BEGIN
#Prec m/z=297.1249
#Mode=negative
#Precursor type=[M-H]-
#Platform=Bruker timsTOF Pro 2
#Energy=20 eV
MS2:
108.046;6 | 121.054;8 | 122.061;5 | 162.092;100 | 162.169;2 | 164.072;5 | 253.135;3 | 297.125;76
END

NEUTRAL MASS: 298.1317
FORMULA: C17H18N2O3
PRECURSOR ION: C17H17N2O3-
FRAGMENTS: 164.072 C9H10NO2-, 162.092 C10H12NO-, 122.061 C7H8NO-, 121.054 C7H7NO-, 108.046 C6H6NO-
RDBE: 10
SMILES: Cc1ccc2c(c1)N(C(=O)c1c[nH]c(C)cc1=O)CC(C)O2
